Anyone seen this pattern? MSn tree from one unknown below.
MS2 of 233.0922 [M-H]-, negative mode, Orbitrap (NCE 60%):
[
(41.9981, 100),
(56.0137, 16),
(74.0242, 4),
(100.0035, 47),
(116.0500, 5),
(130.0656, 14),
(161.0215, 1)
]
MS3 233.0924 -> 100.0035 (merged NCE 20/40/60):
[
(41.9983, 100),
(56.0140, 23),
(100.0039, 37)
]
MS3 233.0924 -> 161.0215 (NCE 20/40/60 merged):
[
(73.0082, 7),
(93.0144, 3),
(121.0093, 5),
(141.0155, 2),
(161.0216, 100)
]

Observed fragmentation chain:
C12H13N2O3- -(C9H11N)-> C3H2NO3-
formula	C12H14N2O3
smiles	C(NC(=O)N1CCc2ccccc2C1)C(=O)O
